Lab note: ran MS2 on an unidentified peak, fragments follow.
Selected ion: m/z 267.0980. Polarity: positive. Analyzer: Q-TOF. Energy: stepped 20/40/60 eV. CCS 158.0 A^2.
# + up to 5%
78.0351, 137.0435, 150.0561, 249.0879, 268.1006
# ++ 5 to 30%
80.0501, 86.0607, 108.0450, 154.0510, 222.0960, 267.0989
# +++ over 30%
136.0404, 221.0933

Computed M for [M+H]+: 267.0980 - 1.0073 = 266.0907
24 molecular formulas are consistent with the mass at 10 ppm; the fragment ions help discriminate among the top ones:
C11H20FO2PS +0.6 ppm, 47%
C12H14N2O5 +1.7 ppm, 93%
C10H16F2N2O2S +2.5 ppm, 60%
C10H11FN6O2 -7.6 ppm, 46%
C11H15N4O2P -9.5 ppm, 46%
Record: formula C12H14N2O5; mass accuracy +1.7 ppm; RDBE 7; chosen by fragment support.
Consistent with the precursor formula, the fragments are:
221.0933 C11H13N2O3+, loss of formic acid (or H2O + CO) (CH2O2)
136.0404 C7H6NO2+, loss of C5H9NO3
108.0450 C6H6NO+, loss of C6H9NO4
86.0607 C4H8NO+, loss of C8H7NO4
80.0501 C5H6N+, loss of C7H9NO5
Substructure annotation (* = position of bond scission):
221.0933 *C1COCCN1C(=O)c1coc(C2CC2)n1
136.0404 *C(=O)c1coc(C2CC2)n1
108.0450 *c1coc(C2CC2)n1
86.0607 *C1COCCN1*
The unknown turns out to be 4-(2-cyclopropyl-1,3-oxazole-4-carbonyl)morpholine-3-carboxylic acid; its formula is C12H14N2O5 and its SMILES is O=C(O)C1COCCN1C(=O)c1coc(C2CC2)n1.
